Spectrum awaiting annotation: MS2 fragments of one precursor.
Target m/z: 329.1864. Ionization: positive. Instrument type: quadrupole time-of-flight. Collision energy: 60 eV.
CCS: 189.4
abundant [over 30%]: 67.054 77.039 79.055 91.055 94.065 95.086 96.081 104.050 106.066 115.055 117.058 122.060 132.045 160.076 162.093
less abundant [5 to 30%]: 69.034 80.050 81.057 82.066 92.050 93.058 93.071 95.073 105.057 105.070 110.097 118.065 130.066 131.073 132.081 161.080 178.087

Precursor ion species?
[M+H-CH3OH]+
Molecular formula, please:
C20H28N2O4
Predicted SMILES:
COC1C(C)C(NC(=O)COc2ccc(N3CCCC3=O)cc2)C1(C)C
What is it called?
N-(3-methoxy-2,2,4-trimethylcyclobutyl)-2-[4-(2-oxopyrrolidin-1-yl)phenoxy]acetamide
